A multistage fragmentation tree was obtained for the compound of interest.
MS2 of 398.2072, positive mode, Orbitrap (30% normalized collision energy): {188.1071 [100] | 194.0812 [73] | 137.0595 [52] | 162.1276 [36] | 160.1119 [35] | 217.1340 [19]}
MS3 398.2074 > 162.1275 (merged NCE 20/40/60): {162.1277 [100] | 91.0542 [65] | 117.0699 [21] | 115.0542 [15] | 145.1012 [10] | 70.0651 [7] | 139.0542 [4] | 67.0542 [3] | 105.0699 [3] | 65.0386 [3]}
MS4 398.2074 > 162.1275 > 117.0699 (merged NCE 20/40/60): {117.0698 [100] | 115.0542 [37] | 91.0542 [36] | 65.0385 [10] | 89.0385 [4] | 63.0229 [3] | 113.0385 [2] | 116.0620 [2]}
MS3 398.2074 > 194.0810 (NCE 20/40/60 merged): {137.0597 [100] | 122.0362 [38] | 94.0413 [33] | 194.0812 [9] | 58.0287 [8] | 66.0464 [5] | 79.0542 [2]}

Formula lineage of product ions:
C22H28N3O4+ -(C11H12N2O4)-> C11H16N+ -(C2H7N)-> C9H9+
C22H28N3O4+ -(C12H16N2O)-> C10H12NO3+
adduct: [M+H]+
formula: C22H27N3O4
smiles: COc1cc(CNC(=O)N2CCCC2Cc2ccccc2)ccc1OCC(N)=O
name: 2-benzyl-N-{[4-(carbamoylmethoxy)-3-methoxyphenyl]methyl}pyrrolidine-1-carboxamide
